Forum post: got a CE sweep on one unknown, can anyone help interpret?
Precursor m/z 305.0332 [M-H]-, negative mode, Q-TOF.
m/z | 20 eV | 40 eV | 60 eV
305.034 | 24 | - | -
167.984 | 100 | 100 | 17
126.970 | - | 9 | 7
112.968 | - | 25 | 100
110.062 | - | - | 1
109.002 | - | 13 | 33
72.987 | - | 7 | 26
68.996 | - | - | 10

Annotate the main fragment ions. 167.984 C3HF3N3S-. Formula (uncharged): C10H9F3N4O2S. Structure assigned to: 1-[1-(furan-2-yl)ethyl]-3-[5-(trifluoromethyl)-1,3,4-thiadiazol-2-yl]urea. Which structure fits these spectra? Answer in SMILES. CC(NC(=O)Nc1nnc(C(F)(F)F)s1)c1ccco1.
